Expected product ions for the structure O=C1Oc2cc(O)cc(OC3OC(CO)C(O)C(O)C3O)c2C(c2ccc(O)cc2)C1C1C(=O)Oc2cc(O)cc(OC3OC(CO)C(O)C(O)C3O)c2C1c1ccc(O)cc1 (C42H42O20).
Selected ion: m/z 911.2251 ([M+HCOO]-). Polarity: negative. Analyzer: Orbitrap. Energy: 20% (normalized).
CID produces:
391.101:100 447.073:47 541.116:43[C30H21O10-] 609.122:88 703.164:51
